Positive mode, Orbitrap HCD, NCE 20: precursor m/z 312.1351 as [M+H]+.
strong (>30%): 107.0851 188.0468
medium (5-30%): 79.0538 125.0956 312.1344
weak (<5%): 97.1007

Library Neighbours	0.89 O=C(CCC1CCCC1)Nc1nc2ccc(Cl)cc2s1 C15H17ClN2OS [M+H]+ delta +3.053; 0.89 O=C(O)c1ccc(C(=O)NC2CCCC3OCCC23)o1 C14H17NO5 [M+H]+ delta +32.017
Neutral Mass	311.1288
Candidate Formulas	C16H22ClNO3 (-3.2 ppm), C11H19F2N3O5 (-4.7 ppm), C9H21N5O5S (+4.8 ppm), C8H22N7O2PS (-4.8 ppm); 17 CHNOPSFCl formulas within 5 ppm
Formula	C16H22ClNO3
Fragments	188.0468 C8H11ClNO2+; 125.0956 C8H13O+; 107.0851 C8H11+; 79.0538 C6H7+
Smiles	COc1cc(NC(=O)CCC2CCCC2)c(OC)cc1Cl
